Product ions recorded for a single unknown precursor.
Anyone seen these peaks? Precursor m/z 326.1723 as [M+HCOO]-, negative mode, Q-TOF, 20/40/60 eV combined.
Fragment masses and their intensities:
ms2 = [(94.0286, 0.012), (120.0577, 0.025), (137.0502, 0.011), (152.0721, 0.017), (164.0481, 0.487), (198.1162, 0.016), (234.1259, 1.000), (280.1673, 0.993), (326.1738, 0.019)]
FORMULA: C14H23N3O3
SMILES: CCOC1CC(O)(CNC(=O)c2cnn(C)c2)C1(C)C
